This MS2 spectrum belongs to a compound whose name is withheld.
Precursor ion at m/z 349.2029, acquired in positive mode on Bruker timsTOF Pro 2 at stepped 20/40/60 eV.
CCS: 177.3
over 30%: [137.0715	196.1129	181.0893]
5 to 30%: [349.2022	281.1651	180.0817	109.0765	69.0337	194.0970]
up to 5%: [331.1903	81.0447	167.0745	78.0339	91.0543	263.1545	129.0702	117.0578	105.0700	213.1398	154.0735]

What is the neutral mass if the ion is [M+H]+? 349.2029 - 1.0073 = 348.1956 Da.
We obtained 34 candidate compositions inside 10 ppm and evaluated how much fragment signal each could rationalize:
C18H25FN4O2 -1.5 ppm, 85%
C21H24N4O +1.8 ppm, 98%
C11H22F2N10O +2.9 ppm, 98%
C19H29N2O2P -3.0 ppm, 84%
C18H28N4OS -7.9 ppm, 84%
Tie-break: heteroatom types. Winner C21H24N4O (+1.8 ppm, RDBE 12); runner-up C11H22F2N10O needs more element kinds.
The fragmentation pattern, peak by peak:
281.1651 C18H21N2O+, loss of C3H4N2
196.1129 C14H14N+, loss of C7H11N3O
194.0970 C14H12N+, loss of C7H13N3O
181.0893 C13H11N+, loss of C8H14N3O
180.0817 C13H10N+, loss of C8H15N3O
137.0715 C7H9N2O+, loss of C14H16N2
109.0765 C6H9N2+, loss of C15H16N2O
69.0337 C4H5O+, loss of C17H20N4
Solution: N-[2-(4-methylphenyl)-1-(pyridin-2-yl)ethyl]-4-(1H-pyrazol-1-yl)butanamide (C21H24N4O), SMILES Cc1ccc(CC(NC(=O)CCCn2cccn2)c2ccccn2)cc1.
